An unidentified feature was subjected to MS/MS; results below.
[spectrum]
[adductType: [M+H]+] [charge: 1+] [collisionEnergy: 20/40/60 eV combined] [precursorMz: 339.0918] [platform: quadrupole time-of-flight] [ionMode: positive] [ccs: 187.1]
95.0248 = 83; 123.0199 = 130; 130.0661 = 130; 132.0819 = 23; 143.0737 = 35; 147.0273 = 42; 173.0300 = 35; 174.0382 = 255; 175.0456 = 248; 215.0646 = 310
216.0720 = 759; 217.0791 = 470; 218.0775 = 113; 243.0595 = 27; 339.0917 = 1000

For [M+H]+ the neutral molecule weighs 339.0918 - 1.0073 = 338.0845.
Formula: C17H14N4O2S, +2.3 ppm, RDBE 13 (one of 105 candidates at 10 ppm).
Interpretation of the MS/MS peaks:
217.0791 C12H13N2S+, loss of C5H2N2O2
216.0720 C12H12N2S+, loss of C5H3N2O2
215.0646 C12H11N2S+, loss of C5H4N2O2
175.0456 C10H9NS+, loss of C7H6N3O2
174.0382 C10H8NS+, loss of C7H7N3O2
130.0661 C9H8N+, loss of C8H7N3O2S
123.0199 C5H3N2O2+, loss of C12H12N2S
Parts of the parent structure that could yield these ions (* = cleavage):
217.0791 *N1CCc2cc(-c3csc(C)n3)ccc21
216.0720 *N1CCc2cc(-c3csc(C)n3)ccc21
215.0646 *N1CCc2cc(-c3csc(C)n3)ccc21
175.0456 *c1ccc(-c2csc(C)n2)cc1*
Confirmed: c1cc(-c2csc(C)n2)cc2c1N(C(=O)c1ccc(=O)[nH]n1)CC2 (C17H14N4O2S).
